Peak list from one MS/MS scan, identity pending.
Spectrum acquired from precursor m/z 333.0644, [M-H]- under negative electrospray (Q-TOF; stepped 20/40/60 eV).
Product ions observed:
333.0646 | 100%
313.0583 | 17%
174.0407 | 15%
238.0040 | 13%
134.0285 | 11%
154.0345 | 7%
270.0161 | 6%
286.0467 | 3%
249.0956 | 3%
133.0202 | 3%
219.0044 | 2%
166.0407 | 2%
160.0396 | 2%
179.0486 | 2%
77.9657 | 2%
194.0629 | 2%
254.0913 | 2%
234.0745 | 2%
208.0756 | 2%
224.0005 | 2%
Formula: C12H13F3N4O2S
Smiles: Cn1cc(CNc2ccc(S(N)(=O)=O)cc2C(F)(F)F)cn1
